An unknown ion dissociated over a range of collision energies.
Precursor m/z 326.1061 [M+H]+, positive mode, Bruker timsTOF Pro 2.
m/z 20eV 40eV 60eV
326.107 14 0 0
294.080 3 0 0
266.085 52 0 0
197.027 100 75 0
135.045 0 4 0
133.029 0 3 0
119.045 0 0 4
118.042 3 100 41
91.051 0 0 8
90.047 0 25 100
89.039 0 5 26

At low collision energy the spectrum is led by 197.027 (C9H9O3S+); at high energy, 90.047 (C7H6+) takes over.
{"fragments": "266.085 C13H16NO3S+; 197.027 C9H9O3S+; 118.042 C8H6O+; 90.047 C7H6+; 89.039 C7H5+", "formula": "C15H19NO5S", "smiles": "COC(=O)C1CCCN1C(=O)c1cccc(CS(C)(=O)=O)c1"}
